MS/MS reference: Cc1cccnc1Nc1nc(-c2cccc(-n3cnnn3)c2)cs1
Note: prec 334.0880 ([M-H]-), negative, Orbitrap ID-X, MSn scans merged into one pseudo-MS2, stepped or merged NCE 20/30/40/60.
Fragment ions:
[(173.017 100%) "C9H5N2S-",(258.077 79%),(132.056 72%),(306.080 67%),(199.020 65%),(141.045 46%),(172.009 32%) "C9H4N2S-",(198.012 32%),(166.040 16%),(155.048 16%),(334.086 11%) "C16H12N7S-",(272.092 10%),(231.066 8%),(214.030 7%),(274.108 6%),(257.069 6%),(142.040 6%),(257.082 5%),(197.004 5%),(139.030 4%)]
